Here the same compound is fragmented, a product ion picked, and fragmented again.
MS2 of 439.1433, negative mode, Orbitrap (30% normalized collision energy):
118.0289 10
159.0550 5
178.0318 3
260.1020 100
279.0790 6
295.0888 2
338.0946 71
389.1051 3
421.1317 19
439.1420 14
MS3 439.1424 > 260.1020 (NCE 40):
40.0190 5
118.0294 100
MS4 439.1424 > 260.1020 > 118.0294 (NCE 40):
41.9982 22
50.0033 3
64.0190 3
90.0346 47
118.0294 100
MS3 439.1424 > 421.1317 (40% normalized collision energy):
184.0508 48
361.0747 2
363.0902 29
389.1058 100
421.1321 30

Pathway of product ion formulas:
C22H23N4O4S- -(H2O)-> C22H21N4O3S-
1. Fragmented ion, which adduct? [M-H]-
2. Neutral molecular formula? C22H24N4O4S
3. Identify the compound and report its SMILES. COCCNC(=O)c1c(NC(=O)c2cc(-c3ccccc3O)n[nH]2)sc2c1CCCC2
